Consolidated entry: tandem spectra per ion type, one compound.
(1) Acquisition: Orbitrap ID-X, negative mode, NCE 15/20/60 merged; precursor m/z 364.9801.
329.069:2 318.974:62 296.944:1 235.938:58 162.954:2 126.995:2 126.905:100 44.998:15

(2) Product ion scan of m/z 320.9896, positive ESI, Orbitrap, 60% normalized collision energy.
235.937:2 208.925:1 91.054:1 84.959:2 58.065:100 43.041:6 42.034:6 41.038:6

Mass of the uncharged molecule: 319.9819 from 364.9801 as [M+HCOO]-, 319.9823 from 320.9896 as [M+H]+.
Q: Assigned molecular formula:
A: C10H10FIN2O
Q: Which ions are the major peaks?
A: from the [M+HCOO]- precursor, 318.974 C10H9FIN2O-; 235.938 C6H4FIN-; 126.905 I-
Q: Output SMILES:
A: O=C(Nc1ccc(I)cc1F)NC1CC1
